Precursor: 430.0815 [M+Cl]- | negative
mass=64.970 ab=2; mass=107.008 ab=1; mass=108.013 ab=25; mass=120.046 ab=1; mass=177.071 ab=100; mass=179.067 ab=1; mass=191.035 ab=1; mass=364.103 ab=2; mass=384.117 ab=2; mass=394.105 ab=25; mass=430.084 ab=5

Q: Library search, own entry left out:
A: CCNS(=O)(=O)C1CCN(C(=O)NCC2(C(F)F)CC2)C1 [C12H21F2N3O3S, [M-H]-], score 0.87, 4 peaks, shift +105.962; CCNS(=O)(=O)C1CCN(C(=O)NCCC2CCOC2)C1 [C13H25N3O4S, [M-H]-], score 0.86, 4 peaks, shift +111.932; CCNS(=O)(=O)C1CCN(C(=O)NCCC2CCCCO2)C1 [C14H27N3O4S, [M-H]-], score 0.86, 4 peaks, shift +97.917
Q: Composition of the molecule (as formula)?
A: C15H20F3N3O4S
Q: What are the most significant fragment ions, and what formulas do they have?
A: 394.105 C15H19F3N3O4S-, 177.071 C6H13N2O2S-, 108.013 C2H6NO2S-
Q: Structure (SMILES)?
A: CCNS(=O)(=O)C1CCN(C(=O)NCc2ccc(OC(F)F)c(F)c2)C1
Q: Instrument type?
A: Bruker timsTOF Pro 2
Q: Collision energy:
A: 20/40/60 eV combined
Q: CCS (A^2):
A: 190.6
